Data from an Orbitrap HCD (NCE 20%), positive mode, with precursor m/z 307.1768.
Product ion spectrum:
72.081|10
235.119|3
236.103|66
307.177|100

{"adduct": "[M+H]+", "candidate_formulas": "C15H22N4O3 (+1.1 ppm), C15H30O2S2 (+2.6 ppm), C12H23FN4O4 (-2.6 ppm), C13H27N2O4P (-4.3 ppm), C9H23N8O2P (+4.5 ppm); 8 CHNOPSFCl formulas within 5 ppm", "formula": "C15H22N4O3", "smiles": "c1(NC(CC)CO)c(CC)cnc2c1c(=O)n(C)c(=O)n2C"}
